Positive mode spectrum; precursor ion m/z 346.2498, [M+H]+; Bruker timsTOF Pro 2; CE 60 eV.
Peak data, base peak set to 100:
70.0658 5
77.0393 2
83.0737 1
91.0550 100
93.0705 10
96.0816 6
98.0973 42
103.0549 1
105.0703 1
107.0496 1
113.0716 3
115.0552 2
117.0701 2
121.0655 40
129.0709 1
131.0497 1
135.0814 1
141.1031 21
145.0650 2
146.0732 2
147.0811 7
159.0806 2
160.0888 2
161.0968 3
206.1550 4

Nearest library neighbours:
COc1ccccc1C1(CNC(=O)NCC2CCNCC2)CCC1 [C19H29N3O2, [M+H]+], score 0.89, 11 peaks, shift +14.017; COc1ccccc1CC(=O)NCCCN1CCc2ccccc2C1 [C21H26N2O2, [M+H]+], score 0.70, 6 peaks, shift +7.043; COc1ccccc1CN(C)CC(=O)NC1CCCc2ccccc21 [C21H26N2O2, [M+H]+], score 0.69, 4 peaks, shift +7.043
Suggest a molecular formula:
C20H31N3O2
Can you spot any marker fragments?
91.0550 = benzyl/tropylium; 77.0393 = phenyl
Title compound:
4-[(2-methoxyphenyl)methyl]-N-(1-methylpiperidin-4-yl)piperidine-1-carboxamide
Enter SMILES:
COc1ccccc1CC1CCN(C(=O)NC2CCN(C)CC2)CC1
